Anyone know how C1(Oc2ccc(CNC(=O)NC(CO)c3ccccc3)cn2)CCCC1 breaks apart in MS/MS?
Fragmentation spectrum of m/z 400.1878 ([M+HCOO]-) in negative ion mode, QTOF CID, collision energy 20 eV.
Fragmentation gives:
(118.0663, 37), (189.1024, 3), (217.0988, 41), (324.1722, 100), (325.1704, 3), (336.1723, 86), (354.1839, 32)
